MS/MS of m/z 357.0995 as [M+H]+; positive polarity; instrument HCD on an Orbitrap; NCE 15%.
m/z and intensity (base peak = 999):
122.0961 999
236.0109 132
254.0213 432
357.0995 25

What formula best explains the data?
C19H17ClN2O3
So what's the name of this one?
Laquinimod
Predicted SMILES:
CCN(C(=O)c1c(O)c2c(Cl)cccc2n(C)c1=O)c1ccccc1
